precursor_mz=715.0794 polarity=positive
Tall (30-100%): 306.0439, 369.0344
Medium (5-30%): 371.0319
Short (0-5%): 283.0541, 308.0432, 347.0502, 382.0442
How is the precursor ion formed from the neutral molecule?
[2M+Na]+
What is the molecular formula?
C16H14N2O3S2
MS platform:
Bruker timsTOF Pro 2
Which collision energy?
40 eV
Collision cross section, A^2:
253.2
